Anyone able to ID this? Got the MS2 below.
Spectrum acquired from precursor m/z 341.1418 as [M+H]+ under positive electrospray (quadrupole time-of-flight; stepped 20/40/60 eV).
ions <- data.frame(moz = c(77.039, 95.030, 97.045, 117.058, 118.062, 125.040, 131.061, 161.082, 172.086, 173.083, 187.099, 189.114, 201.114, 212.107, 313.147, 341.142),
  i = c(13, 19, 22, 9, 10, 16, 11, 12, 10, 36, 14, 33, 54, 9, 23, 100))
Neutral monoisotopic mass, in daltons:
340.1336
Annotate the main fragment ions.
313.147 C17H18FN4O+, 125.040 C7H6FO+, 97.045 C6H6F+, 95.030 C6H4F+, 77.039 C6H5+
Determine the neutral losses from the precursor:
CO (carbon monoxide) to 313.147
What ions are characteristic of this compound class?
77.039 = phenyl
Which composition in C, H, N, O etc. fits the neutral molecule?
C18H17FN4O2
How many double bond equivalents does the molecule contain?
12
Proposed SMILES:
CCn1cnnc1-c1ccccc1NC(=O)COc1ccccc1F
